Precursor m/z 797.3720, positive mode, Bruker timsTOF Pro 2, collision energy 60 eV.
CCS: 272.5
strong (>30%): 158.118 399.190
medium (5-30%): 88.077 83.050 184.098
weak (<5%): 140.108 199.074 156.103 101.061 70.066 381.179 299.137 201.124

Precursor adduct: [2M+H]+
Neutral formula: C20H25F3N2O3
Precursor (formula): C40H51F6N4O6+
Molecular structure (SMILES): CC1CN(C(=O)NC2CC(c3cccc(C(F)(F)F)c3)C2)CC2(CCOC2)O1
